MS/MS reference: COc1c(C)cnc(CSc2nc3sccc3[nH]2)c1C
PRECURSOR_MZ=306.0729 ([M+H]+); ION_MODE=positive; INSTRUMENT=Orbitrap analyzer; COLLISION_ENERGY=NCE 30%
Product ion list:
120.0806: 5 [C8H10N+], 125.0167: 10 [C5H5N2S+], 136.0756: 28 [C8H10NO+], 150.0912: 12 [C9H12NO+], 151.0990: 100 [C9H13NO+], 182.0633: 61 [C9H12NOS+], 306.0727: 25 [C14H16N3OS2+]
